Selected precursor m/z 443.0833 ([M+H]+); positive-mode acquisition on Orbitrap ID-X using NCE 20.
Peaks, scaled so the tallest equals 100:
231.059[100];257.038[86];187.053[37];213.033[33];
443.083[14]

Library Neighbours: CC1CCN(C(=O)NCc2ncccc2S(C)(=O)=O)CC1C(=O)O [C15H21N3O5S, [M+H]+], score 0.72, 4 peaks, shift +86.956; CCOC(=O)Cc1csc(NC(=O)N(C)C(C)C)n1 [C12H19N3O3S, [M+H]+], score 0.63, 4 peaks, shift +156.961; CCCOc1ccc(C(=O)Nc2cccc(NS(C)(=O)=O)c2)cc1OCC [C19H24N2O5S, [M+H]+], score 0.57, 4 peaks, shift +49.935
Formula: C20H18N4O4S2
Precursor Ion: C20H19N4O4S2+
Groups: ester; amide; methoxy; benzene ring; pyridine; thiophene; thiazole
Smiles: O(C)c1ccc2nc3sc(C(=O)Nc4nc(CC(=O)OCC)cs4)c(N)c3cc2c1
